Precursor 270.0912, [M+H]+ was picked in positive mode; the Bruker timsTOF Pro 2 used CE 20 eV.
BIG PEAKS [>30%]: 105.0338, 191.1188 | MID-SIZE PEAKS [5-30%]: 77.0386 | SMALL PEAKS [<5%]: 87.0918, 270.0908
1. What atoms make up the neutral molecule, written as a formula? C11H15N3O3S
2. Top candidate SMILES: NS(=O)(=O)N1CCN(C(=O)c2ccccc2)CC1
